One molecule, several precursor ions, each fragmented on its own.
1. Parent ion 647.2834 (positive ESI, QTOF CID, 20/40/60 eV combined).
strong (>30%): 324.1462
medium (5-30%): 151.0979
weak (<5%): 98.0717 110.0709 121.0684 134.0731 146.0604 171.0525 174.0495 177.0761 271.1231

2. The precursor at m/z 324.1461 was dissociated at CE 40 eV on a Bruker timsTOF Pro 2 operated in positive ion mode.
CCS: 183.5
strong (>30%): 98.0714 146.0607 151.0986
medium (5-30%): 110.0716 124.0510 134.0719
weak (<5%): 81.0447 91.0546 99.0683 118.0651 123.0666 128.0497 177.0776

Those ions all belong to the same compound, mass 323.1381 from 647.2834 as [2M+H]+; 323.1388 from 324.1461 as [M+H]+.
Formula: C17H17N5O2
Fragments: from the [2M+H]+ precursor, 324.1462 C17H18N5O2+; 177.0761 C8H9N4O+; 151.0979 C7H11N4+; 146.0604 C9H8NO+
Name: N-[1-(2-cyanoethyl)-3-methyl-1H-pyrazol-5-yl]-2-(2-oxo-2,3-dihydro-1H-indol-6-yl)acetamide
Smiles: Cc1cc(NC(=O)Cc2ccc3c(c2)NC(=O)C3)n(CCC#N)n1
